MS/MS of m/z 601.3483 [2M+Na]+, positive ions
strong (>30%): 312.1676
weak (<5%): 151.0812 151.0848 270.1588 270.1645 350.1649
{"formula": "C16H23N3O2", "fragments": "312.1676 C16H23N3NaO2+", "smiles": "CCCNC(=O)CN1CCNC(=O)CC1c1ccccc1", "instrument": "Bruker timsTOF Pro 2", "collision_energy": "60 eV", "ccs": "243.7"}
